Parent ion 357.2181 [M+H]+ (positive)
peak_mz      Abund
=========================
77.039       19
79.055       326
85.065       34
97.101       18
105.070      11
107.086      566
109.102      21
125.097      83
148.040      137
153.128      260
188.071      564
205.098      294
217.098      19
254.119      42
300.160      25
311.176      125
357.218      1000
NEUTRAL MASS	356.2100
CANDIDATE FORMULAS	C14H34ClN4O2P (+0.1 ppm), C21H28N2O3 (+2.3 ppm), C19H30F2N2S (+2.9 ppm), C14H33N2O6P (+9.0 ppm); 42 CHNOPSFCl formulas within 10 ppm
FORMULA	C21H28N2O3
FRAGMENTS	311.176 C19H23N2O2+, 205.098 C11H13N2O2+, 188.071 C11H10NO2+, 153.128 C10H17O+, 148.040 C8H6NO2+, 125.097 C8H13O+, 107.086 C8H11+, 79.055 C6H7+
RDBE	9
SMILES	CCOC1CC(NC(=O)c2ccc(C(=O)NC3CC3)cc2)C12CCCC2
INSTRUMENT	Bruker timsTOF Pro 2
COLLISION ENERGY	20 eV
CCS	202.3
